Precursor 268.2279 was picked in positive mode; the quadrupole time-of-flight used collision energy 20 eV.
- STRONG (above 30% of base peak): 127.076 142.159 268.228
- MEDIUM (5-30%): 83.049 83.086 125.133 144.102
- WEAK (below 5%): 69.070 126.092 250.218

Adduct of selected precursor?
[M+H]+
Assign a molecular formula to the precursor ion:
C16H30NO2+
List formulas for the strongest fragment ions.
144.102 C7H14NO2+, 142.159 C9H20N+, 127.076 C7H11O2+, 125.133 C9H17+, 83.049 C5H7O+
Q: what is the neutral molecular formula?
C16H29NO2
Q: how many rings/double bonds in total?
3
Functional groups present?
amide
Annotated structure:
CC(CC1CCCCC1)NC(=O)CC1CCOCC1
